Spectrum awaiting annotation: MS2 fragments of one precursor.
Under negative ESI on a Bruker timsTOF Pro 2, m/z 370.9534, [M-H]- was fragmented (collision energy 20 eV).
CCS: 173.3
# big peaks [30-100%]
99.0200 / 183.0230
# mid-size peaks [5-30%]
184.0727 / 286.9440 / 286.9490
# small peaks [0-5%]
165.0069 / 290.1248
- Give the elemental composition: C13H13BrN2O2S2
- Structure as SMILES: O=C(CNC(=O)c1cccs1)NCCc1ccc(Br)s1
